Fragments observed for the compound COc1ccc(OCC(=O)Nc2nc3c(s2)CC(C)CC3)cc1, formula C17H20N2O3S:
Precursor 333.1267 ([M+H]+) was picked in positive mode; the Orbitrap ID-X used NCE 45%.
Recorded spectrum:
109.0645 3
126.0242 16
137.0594 6
167.0762 9
168.0713 100
169.0790 61
181.0792 37
195.0584 16
